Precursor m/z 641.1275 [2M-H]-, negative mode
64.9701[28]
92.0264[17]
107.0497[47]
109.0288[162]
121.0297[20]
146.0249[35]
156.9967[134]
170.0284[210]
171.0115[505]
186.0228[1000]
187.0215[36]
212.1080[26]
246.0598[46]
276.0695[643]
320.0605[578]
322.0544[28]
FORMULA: C15H15NO5S
GROUPS: carboxylic acid; methoxy; sulfonamide; benzene ring
SMILES: COc1cccc(S(=O)(=O)NCc2ccc(C(=O)O)cc2)c1
INSTRUMENT: Bruker timsTOF Pro 2
COLLISION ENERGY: 60 eV
CCS: 248.4
